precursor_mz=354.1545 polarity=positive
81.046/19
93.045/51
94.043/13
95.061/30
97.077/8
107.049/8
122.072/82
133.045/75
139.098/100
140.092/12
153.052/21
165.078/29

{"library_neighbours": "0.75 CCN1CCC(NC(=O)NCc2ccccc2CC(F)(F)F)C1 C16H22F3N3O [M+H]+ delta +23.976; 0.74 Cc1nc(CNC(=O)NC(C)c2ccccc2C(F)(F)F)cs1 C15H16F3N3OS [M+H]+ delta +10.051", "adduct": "[M+H]+", "neutral_mass": "353.1463", "formula": "C16H18F3N5O", "name": "3-[4-(dimethylamino)pyrimidin-2-yl]-1-{[2-(2,2,2-trifluoroethyl)phenyl]methyl}urea", "smiles": "CN(C)c1ccnc(NC(=O)NCc2ccccc2CC(F)(F)F)n1", "instrument": "Bruker timsTOF Pro 2", "collision_energy": "60 eV", "ccs": "180.8"}
